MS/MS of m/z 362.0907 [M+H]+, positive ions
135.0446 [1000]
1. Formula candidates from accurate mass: C16H16FN5S2 (+0.9 ppm), C12H19ClF3N3O2S (-1.2 ppm), C17H16ClN3O4 (+1.4 ppm), C12H22ClFNO6P (-6.4 ppm), C18H19NO3S2 (+7.7 ppm); 112 CHNOPSFCl formulas within 10 ppm
2. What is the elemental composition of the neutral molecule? C17H16ClN3O4
3. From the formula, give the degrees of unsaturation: 11
4. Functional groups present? amide; aniline nitrogen; benzene ring; aryl chloride
5. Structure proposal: NC(=O)c1cc(Cl)ccc1NCC(=O)NCc1ccc2c(c1)OCO2
6. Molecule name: 2-[({[(1,3-dioxaindan-5-yl)methyl]carbamoyl}methyl)amino]-5-chlorobenzamide
7. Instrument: Bruker timsTOF Pro 2
8. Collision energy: 20 eV
9. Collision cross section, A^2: 188.2
